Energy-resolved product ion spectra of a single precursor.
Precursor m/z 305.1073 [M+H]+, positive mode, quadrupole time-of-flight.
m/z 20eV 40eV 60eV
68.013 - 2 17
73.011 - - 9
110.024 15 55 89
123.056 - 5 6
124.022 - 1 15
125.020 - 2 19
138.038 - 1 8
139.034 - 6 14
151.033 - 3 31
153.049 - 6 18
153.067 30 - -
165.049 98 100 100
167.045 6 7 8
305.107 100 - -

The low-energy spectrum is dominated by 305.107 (C14H17N4O2S+), the high-energy spectrum by 165.049 (C8H9N2S+).
Based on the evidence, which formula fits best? C14H16N4O2S. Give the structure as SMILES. Cc1cn2c(CN(C)C(=O)c3ncoc3C)c(C)nc2s1. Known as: N-({2,6-dimethylimidazo[2,1-b][1,3]thiazol-5-yl}methyl)-N,5-dimethyl-1,3-oxazole-4-carboxamide.
